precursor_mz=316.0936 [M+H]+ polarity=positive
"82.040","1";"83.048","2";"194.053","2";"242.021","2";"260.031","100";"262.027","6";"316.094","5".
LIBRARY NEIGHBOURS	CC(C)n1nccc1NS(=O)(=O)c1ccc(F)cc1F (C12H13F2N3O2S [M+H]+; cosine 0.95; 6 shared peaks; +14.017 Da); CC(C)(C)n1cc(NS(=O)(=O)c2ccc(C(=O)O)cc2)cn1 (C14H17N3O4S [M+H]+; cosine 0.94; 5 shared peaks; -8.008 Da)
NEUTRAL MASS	315.0853
CANDIDATE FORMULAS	C13H15F2N3O2S (+3.2 ppm), C10H14ClN7O3 (+5.3 ppm), C10H22ClN3O2S2 (+6.8 ppm); 52 CHNOPSFCl formulas within 10 ppm
FORMULA	C13H15F2N3O2S
FRAGMENTS	260.031 C9H8F2N3O2S+
NAME	N-[1-(butan-2-yl)-1H-pyrazol-5-yl]-2,3-difluorobenzene-1-sulfonamide
SMILES	CCC(C)n1nccc1NS(=O)(=O)c1cccc(F)c1F
INSTRUMENT	Bruker timsTOF Pro 2
COLLISION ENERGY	20 eV
CCS	165.1
